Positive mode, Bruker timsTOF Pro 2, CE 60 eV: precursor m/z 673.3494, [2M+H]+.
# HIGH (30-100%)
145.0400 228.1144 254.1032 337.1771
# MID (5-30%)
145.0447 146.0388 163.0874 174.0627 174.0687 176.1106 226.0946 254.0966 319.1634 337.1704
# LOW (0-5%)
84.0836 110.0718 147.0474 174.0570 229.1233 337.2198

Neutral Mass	336.1699
Formula	C18H20N6O
Fragments	337.1771 C18H21N6O+, 228.1144 C13H14N3O+, 145.0400 C8H5N2O+, 110.0718 C5H8N3+
Smiles	Cc1ccc(NC2CCN(C(=O)c3cn4ccccc4n3)CC2)nn1
Name	N-(1-{imidazo[1,2-a]pyridine-2-carbonyl}piperidin-4-yl)-6-methylpyridazin-3-amine
